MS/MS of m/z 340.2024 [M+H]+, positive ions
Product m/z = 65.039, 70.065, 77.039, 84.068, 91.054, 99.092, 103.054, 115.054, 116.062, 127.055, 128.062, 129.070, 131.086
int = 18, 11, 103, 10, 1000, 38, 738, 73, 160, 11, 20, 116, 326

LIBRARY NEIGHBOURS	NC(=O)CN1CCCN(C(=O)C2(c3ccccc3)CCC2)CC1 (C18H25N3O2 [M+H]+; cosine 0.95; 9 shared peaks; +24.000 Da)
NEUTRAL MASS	339.1947
CANDIDATE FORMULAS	C13H25N9S (-0.7 ppm), C20H25N3O2 (+1.3 ppm), C12H30ClN7S (-6.1 ppm), C15H31FNO4P (-6.9 ppm); 29 CHNOPSFCl formulas within 10 ppm
FORMULA	C20H25N3O2
SMILES	c1ccccc1C1(C(=O)N2CCN(Cc3cc(C)on3)CC2)CCC1
INSTRUMENT	Bruker timsTOF Pro 2
COLLISION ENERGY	60 eV
CCS	183.7
